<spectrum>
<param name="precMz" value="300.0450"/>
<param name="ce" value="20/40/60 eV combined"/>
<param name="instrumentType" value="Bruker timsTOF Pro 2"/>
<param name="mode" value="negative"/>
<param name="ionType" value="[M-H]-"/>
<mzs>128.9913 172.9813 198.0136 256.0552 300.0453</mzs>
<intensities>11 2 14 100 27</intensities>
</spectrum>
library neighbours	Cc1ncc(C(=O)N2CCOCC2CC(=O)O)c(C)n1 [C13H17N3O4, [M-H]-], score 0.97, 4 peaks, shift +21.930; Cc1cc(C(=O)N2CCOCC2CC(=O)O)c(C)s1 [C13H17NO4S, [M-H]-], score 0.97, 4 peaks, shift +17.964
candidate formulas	C13H13ClFNO4 (+1.9 ppm), C11H9F2N3O5 (+4.2 ppm), C8H13F2N3O5S (-7.0 ppm), C14H8FN3O4 (+7.9 ppm), C11H12ClF4NO2 (+10.0 ppm); 54 CHNOPSFCl formulas within 10 ppm
formula	C13H13ClFNO4
fragments	256.0552 C12H12ClFNO2-; 198.0136 C9H6ClFNO-; 128.9913 C6H3ClF-
name	2-[4-(3-chloro-4-fluorobenzoyl)morpholin-3-yl]acetic acid
smiles	O=C(O)CC1COCCN1C(=O)c1ccc(F)c(Cl)c1
